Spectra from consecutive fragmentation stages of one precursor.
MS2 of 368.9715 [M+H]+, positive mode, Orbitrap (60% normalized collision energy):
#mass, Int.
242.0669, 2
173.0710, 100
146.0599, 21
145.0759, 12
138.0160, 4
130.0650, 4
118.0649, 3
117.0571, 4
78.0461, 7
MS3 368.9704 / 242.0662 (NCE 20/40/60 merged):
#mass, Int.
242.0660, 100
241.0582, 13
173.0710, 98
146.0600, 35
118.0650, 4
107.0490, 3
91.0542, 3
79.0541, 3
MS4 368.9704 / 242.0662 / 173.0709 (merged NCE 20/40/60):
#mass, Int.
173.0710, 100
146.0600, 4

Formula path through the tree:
C11H9F3IN2O+, minus I gives C11H9F3N2O+, minus CF3 gives C10H9N2O+
Question: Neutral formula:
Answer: C11H8F3IN2O
Question: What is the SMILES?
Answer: Cc1cc(I)ccc1-n1[nH]c(C(F)(F)F)cc1=O
